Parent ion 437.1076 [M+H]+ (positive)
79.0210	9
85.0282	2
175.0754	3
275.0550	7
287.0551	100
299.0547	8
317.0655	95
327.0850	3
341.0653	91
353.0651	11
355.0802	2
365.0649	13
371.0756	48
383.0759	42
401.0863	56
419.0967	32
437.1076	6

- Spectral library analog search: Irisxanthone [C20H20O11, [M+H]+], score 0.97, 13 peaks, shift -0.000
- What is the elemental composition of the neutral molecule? C20H20O11
- Predicted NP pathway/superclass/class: Shikimates and Phenylpropanoids / Xanthones / Plant xanthones
- Structural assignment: COc1cc2c(=O)c3c(O)c(C4OC(CO)C(O)C(O)C4O)c(O)cc3oc2cc1O
- What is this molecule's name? 7-O-Methylmangiferin
- Instrument: Orbitrap ID-X
- CE: NCE 20
